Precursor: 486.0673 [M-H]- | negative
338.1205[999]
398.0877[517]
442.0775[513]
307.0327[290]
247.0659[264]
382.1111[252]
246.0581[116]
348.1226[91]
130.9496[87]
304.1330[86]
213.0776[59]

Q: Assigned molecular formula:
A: C23H21NO7S2
Q: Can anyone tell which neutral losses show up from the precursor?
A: CO2 (carbon dioxide) to 442.0775
Q: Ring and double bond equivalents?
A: 14
Q: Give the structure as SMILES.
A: COc1cc(C2c3sc(=O)[nH]c3SCC2(CC(=O)O)C(=O)O)ccc1OCc1ccccc1
Q: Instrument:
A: Orbitrap ID-X
Q: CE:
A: NCE 20%
